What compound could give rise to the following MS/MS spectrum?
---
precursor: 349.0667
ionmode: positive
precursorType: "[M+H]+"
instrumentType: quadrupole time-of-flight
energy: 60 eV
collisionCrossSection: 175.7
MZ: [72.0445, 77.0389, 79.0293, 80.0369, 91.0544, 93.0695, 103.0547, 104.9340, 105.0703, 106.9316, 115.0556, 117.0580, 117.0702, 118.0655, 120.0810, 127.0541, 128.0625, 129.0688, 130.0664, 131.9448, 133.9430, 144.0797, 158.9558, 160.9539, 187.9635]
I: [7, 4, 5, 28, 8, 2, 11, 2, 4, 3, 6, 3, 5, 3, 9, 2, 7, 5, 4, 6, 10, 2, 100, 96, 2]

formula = C15H17BrN4O
smiles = O=C(Cn1cc(Br)cn1)N1CCNCC1c1ccccc1
